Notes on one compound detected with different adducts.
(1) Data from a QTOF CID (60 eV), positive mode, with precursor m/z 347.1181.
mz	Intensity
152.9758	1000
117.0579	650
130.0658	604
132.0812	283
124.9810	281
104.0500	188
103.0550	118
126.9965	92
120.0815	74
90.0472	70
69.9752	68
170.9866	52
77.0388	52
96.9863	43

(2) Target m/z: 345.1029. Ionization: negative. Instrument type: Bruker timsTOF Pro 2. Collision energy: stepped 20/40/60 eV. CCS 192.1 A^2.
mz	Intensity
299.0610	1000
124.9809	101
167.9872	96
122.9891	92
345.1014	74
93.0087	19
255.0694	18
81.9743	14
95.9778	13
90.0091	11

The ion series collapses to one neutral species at 346.1108 from 347.1181 as [M+H]+, 346.1102 from 345.1029 as [M-H]-.
FORMULA: C16H18N4O3S
FRAGMENTS: from the [M-H]- precursor, 299.0610 C14H11N4O2S-, 167.9872 C5H2N3O2S-, 124.9809 C4HN2OS-
SMILES: CCOC(=O)Nc1scnc1C(=O)NCC1(c2ccncc2)CC1
